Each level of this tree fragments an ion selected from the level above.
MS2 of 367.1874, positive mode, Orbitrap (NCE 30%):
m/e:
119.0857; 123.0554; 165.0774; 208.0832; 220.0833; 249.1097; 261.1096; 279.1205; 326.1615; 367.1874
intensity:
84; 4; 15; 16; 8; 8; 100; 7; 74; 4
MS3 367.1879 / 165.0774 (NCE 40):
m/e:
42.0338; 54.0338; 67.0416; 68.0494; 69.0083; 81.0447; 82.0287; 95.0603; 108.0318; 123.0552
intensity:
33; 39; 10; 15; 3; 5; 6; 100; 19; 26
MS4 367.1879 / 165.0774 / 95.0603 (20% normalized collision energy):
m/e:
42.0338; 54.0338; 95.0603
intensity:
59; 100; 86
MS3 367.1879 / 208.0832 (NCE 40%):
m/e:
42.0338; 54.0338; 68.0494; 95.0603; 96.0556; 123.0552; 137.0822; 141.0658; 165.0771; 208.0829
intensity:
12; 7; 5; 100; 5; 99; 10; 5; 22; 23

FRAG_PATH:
C19H23N6O2+, minus C12H14N2O gives C7H9N4O+, minus C2H2N2O gives C5H7N2+
C19H23N6O2+, minus C11H13N gives C8H10N5O2+
1. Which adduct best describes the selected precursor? [M]+
2. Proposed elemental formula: C19H23N6O2+
3. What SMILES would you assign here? CC1=NNC2=[N+](C1C)C1C(=O)N(Cc3cc(C)ccc3C)C(=O)N(C)C1=N2
